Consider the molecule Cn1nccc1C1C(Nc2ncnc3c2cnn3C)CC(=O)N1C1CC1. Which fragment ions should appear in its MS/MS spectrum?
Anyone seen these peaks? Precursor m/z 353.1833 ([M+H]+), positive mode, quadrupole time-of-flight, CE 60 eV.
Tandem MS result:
94.066 515
95.061 325
119.061 637
121.077 577
133.051 669
146.072 499
147.081 677
150.078 999
